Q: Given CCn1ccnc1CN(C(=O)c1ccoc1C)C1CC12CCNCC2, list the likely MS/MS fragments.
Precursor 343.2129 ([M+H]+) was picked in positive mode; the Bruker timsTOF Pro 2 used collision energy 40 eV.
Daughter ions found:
high [> 30 %]	109.029 109.076
mid [5–30 %]	81.045
